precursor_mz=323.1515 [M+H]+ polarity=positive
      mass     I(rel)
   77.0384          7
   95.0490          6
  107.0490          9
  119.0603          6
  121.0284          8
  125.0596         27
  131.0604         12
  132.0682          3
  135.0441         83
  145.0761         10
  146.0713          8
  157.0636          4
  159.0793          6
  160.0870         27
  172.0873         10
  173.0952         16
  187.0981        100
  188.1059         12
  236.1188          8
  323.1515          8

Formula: C18H18N4O2
Diagnostic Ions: 135.0441 = methylenedioxybenzyl or methoxybenzoyl; 77.0384 = phenyl
Rdbe: 12
Groups: amide, methoxy, benzene ring, pyridine, pyrazole
Smiles: c1nn(C)cc1-c1cc(CNC(=O)c2cccc(OC)c2)ccn1
Instrument: Orbitrap ID-X
Collision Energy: NCE 60%
